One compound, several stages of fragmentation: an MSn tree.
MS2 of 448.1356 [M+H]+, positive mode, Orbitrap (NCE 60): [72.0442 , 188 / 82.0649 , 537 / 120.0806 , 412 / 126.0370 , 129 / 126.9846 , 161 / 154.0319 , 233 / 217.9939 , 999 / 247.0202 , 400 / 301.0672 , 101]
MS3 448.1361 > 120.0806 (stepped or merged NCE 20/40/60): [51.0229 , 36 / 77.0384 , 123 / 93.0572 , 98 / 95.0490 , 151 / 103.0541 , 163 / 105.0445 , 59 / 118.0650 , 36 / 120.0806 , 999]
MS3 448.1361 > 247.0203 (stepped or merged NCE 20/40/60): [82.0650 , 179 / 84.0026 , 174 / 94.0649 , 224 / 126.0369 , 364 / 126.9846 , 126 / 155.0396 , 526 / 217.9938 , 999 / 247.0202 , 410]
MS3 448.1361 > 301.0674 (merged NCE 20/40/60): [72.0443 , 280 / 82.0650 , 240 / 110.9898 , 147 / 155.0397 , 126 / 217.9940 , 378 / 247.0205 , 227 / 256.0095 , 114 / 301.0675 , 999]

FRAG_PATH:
C21H26N3O4S2+ -(C13H16N2O4S2)-> C8H10N+
C21H26N3O4S2+ -(C13H15NO)-> C8H11N2O3S2+
C21H26N3O4S2+ -(C9H9NO)-> C12H17N2O3S2+
1. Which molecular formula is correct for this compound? C21H25N3O4S2
2. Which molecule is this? 5-{[4-(2,3-DIHYDRO-1H-INDOLE-1-CARBONYL)PIPERIDIN-1-YL]SULFONYL}-N,N-DIMETHYLTHIOPHENE-3-CARBOXAMIDE
3. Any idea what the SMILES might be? c1ccc2c(c1)CCN2C(=O)C1CCN(S(=O)(=O)c2cc(C(=O)N(C)C)cs2)CC1
